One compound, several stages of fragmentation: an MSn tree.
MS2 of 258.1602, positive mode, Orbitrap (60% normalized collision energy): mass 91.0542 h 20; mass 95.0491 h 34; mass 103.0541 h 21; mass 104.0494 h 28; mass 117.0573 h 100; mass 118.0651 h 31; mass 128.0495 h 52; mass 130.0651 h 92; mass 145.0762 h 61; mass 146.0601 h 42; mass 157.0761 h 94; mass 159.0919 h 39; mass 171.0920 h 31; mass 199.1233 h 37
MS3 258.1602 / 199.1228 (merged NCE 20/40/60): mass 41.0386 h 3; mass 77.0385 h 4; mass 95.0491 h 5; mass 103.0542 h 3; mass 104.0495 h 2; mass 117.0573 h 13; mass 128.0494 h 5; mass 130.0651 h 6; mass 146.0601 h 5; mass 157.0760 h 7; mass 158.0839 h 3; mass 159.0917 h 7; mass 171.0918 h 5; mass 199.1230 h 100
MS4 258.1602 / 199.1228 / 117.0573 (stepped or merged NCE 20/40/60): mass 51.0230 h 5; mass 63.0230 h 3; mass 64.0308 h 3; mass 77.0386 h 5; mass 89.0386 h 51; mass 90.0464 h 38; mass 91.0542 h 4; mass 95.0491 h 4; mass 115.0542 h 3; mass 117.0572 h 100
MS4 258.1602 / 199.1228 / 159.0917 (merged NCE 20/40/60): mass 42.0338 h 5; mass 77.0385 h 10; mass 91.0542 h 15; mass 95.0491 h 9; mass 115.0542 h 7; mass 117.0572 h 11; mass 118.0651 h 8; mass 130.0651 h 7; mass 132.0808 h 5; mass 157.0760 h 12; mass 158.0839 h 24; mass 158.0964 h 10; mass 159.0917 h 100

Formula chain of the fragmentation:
C15H20N3O+, minus C2H5NO gives C13H15N2+, minus C3H4 gives C10H11N2+
adduct	[M+H]+
formula	C15H19N3O
smiles	C(C)(C)c1nn(-c2ccccc2)cc1CNC(C)=O
